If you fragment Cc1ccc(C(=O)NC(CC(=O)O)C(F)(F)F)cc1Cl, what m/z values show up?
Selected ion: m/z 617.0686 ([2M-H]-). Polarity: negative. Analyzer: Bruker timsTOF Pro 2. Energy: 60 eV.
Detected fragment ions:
95.011 (46, C3H2F3-), 139.001 (176, C4H2F3O2-), 150.010 (110, C8H5ClN-), 150.016 (29), 168.022 (999, C8H7ClNO-), 176.027 (101, C10H7ClN-), 204.022 (101, C11H7ClNO-), 224.029 (254), 244.035 (661)
CCS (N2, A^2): 216.2
